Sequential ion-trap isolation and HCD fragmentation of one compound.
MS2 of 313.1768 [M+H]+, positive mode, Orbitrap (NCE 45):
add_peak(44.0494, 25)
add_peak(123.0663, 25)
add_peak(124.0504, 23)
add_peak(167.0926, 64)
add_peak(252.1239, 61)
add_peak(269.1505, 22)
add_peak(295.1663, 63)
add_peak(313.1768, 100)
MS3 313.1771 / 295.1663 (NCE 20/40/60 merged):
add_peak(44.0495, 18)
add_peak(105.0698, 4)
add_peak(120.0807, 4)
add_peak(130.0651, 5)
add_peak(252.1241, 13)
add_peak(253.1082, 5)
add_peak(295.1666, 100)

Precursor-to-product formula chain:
C16H21N6O+, minus H2O gives C16H19N6+
Formula: C16H20N6O
Smiles: Cc1cc(C)cc(Nc2nc(NCCO)c3cnn(C)c3n2)c1
